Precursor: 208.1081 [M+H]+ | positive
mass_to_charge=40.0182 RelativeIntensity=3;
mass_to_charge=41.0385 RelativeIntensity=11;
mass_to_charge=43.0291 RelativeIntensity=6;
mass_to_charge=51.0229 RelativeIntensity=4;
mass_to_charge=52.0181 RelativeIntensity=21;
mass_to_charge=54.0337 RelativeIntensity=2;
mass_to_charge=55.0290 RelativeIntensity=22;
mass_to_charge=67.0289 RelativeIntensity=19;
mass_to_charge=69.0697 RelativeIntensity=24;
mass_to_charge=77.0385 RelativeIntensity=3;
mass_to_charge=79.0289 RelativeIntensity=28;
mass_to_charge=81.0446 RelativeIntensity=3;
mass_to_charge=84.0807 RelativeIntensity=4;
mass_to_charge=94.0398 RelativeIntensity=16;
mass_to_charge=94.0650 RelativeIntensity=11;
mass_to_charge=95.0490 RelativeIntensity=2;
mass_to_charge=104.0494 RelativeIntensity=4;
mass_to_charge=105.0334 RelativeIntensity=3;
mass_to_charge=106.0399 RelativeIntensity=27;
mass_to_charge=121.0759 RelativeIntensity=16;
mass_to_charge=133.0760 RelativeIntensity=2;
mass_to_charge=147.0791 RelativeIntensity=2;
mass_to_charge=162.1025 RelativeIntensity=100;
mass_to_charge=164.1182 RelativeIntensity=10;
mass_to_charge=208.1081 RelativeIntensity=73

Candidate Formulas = C10H13N3O2 (+0.2 ppm), C5H14ClN7 (+4.4 ppm)
Formula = C10H13N3O2
Fragments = 162.1025 C9H12N3+, 106.0399 C5H4N3+, 94.0398 C4H4N3+, 79.0289 C4H3N2+, 69.0697 C5H9+
Rdbe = 6
Smiles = O=C(O)c1ccnc(N2CCCCC2)n1
Instrument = Orbitrap ID-X, MSn scans merged into one pseudo-MS2
Collision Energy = NCE 20/30/40/60 merged
